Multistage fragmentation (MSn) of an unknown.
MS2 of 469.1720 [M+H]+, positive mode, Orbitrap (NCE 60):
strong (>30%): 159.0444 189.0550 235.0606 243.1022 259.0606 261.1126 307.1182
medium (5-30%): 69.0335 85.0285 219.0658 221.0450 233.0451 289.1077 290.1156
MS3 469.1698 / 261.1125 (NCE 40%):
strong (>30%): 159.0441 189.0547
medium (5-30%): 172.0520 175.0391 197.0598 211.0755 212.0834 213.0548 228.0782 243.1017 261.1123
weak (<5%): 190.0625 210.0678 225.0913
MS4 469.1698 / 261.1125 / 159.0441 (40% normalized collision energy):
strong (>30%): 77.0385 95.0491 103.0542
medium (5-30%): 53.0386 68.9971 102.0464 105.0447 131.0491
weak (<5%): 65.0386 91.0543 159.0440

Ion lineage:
C22H29O11+, minus C7H12O7 gives C15H17O4+, minus C5H10O2 gives C10H7O2+
Q: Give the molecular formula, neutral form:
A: C22H28O11
Q: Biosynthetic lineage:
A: Polyketides / Chromanes
Q: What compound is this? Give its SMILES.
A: COc1c2c(cc3oc(COC4OC(CO)C(O)C(O)C4O)cc(=O)c13)OC(C(C)(C)O)C2
Q: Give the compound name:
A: Prim-O-glucosylcimifugin
Q: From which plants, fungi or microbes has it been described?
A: Saposhnikovia divaricata
